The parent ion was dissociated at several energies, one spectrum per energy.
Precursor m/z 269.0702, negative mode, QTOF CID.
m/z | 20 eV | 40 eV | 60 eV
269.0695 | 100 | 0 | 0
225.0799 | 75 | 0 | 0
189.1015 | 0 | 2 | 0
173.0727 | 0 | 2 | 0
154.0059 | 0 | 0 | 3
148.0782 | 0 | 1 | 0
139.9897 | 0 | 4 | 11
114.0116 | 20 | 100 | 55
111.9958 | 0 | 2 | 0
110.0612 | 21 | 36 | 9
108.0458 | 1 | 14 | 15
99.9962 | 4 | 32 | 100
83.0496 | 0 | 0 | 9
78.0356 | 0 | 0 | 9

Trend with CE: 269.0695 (C12H14ClN2O3-) dominant early, 99.9962 (C4H3ClN-) dominant late.
1. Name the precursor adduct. [M-H]-
2. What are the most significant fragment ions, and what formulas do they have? 225.0799 C11H14ClN2O-, 139.9897 C6H3ClNO-, 114.0116 C5H5ClN-, 110.0612 C6H8NO-, 108.0458 C6H6NO-, 99.9962 C4H3ClN-
3. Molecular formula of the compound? C12H15ClN2O3
4. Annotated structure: Cn1cc(Cl)cc1C(=O)N1CCCCC1C(=O)O
